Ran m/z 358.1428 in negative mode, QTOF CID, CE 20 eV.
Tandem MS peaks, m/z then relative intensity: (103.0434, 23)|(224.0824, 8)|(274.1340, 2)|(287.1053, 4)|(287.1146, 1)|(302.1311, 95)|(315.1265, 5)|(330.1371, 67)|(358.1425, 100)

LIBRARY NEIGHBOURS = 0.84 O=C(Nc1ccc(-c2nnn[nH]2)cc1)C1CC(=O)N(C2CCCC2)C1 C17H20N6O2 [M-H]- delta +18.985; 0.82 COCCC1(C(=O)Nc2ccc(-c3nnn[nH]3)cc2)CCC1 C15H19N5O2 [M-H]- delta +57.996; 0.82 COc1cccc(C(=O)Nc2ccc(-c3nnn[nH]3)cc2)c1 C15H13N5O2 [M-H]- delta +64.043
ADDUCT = [M-H]-
CANDIDATE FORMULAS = C17H26ClNO5 (+0.4 ppm), C19H17N7O (+1.7 ppm), C12H24ClF2N5O3 (-9.7 ppm); 67 CHNOPSFCl formulas within 10 ppm
FORMULA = C19H17N7O
PRECURSOR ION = C19H16N7O-
SMILES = Cc1nn(-c2ccccc2)c(C)c1C(=O)Nc1cccc(-c2nnn[nH]2)c1
